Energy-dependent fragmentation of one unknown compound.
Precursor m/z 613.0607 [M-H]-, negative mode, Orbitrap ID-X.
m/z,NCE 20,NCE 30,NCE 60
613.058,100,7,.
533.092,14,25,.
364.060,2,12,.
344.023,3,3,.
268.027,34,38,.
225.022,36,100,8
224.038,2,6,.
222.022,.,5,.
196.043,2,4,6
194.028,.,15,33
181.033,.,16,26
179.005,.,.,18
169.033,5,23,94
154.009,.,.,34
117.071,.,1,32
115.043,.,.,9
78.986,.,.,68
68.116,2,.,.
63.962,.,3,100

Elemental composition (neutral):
C29H24Cl2N2O7S
Based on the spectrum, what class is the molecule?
Carboxylic acids and derivatives / Amino acids, peptides, and analogues
Structure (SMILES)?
O=S(C)(=O)c1cccc(CC(NC(=O)c2c(Cl)cc3c(c2Cl)CCN(C(=O)c2ccc4ccoc4c2)C3)C(=O)O)c1
Which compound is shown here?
Lifitegrast
